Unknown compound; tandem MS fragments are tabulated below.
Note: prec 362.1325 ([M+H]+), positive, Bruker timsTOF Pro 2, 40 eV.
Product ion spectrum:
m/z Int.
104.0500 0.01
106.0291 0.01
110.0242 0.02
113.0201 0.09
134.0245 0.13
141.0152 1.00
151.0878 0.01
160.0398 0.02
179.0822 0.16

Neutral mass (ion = [M+H]+): 362.1325 - 1.0073 = 361.1252 Da.
formula_candidates=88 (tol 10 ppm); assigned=C18H17F2N3O3; error=+3.9 ppm; rdbe=11
Peak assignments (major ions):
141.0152 C7H3F2O+, loss of C11H15N3O2
113.0201 C6H3F2+, loss of C12H15N3O3
Fragments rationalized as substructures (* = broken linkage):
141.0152 *C(=O)c1cc(F)ccc1F
113.0201 *c1cc(F)ccc1F
Final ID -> C1C2CC(C2c2ocnc2C(=O)N(C)C)N1C(=O)c1cc(F)ccc1F | C18H17F2N3O3
Isomeric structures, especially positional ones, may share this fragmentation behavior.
